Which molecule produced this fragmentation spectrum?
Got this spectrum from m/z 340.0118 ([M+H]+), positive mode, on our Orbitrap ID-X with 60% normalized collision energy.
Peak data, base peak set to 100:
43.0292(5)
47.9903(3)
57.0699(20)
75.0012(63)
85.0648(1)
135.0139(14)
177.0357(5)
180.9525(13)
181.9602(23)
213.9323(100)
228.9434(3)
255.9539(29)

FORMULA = C13H14BrN3OS
SMILES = CC(C)CC(=O)Nc1nc(-c2ccc(Br)cc2)ns1
